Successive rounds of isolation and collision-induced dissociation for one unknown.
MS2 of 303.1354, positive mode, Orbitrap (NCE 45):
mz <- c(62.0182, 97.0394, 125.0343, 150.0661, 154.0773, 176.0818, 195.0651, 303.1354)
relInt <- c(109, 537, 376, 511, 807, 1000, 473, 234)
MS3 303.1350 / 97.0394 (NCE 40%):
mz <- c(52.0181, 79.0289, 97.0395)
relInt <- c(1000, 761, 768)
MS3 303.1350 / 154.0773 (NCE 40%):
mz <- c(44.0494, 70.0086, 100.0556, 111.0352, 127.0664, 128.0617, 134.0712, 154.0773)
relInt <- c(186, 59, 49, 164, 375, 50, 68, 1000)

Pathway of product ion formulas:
C14H16FN6O+, minus C7H7N3O gives C7H9FN3+
Ionization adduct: [M+H]+. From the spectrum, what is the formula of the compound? C14H15FN6O. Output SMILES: c1nc(C)c(F)c(N2CCN(C(=O)c3cnccn3)CC2)n1.
